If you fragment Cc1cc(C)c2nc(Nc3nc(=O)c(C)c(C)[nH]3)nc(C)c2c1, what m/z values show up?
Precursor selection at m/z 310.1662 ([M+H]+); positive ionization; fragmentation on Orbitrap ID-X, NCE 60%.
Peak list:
Peak m/z   Height     annotation
91.0540    3
98.0598    18
123.0550   7          C6H7N2O+
144.0805   9
161.0822   4
171.0916   14         C11H11N2+
188.1182   41         C11H14N3+
189.1022   43
213.1136   100
214.0978   8
268.1450   6
310.1667   13         C17H20N5O+
